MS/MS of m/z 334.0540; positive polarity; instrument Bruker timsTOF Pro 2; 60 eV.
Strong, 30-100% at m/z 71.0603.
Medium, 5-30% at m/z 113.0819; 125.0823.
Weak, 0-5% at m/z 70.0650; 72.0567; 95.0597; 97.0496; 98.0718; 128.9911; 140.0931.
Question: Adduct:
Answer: [M+H]+
Question: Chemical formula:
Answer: C11H13ClFN5O2S
Question: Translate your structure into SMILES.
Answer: CN(C)c1nnc(CNS(=O)(=O)c2cc(Cl)ccc2F)[nH]1
